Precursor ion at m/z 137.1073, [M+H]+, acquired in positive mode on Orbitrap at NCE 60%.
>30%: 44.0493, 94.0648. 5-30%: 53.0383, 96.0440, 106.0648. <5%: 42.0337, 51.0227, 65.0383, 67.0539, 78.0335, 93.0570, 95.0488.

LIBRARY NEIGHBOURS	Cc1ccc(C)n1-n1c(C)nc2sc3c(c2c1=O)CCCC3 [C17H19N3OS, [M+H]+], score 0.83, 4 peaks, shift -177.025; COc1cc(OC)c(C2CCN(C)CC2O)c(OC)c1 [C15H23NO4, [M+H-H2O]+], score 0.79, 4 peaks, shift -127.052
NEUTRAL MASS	136.1000
CANDIDATE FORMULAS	C8H12N2 (-0.2 ppm)
FORMULA	C8H12N2
NEUTRAL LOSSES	CH5N (methylamine) to 106.0648
CLASS	Organic nitrogen compounds > Organonitrogen compounds > Amines
NP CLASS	Alkaloids > Nicotinic acid alkaloids > Pyridine alkaloids
NAME	betahistine
SMILES	CNCCc1ccccn1
